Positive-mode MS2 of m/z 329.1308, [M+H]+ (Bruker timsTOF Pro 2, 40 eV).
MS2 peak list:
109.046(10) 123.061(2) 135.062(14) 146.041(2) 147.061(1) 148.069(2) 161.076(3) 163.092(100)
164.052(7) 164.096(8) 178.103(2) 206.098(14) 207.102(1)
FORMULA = C18H17FN2O3
SMILES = CC1CC(c2ccc(F)cc2)CN1C(=O)c1ccc(C(=O)O)nc1
